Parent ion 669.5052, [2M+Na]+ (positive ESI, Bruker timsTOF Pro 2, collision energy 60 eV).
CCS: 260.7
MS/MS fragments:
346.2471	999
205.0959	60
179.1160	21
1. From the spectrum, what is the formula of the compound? C18H33N3O2
2. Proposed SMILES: CCC1CCCCC1CNC(=O)NC1CCC(C(=O)NC)CC1
